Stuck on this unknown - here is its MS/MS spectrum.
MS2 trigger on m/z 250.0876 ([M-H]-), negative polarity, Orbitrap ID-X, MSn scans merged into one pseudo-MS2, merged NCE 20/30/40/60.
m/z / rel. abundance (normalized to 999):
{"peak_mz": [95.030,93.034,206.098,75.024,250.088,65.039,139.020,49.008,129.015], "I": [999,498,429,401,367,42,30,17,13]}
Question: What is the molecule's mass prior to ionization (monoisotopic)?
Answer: 251.0958
Question: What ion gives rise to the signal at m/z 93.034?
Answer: C6H5O-
Question: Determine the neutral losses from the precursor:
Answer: CO2 (carbon dioxide) to 206.098
Question: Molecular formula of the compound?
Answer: C13H14FNO3
Question: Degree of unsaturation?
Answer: 7
Question: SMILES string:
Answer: O=C(O)C1CCCN(C(=O)c2ccccc2F)C1
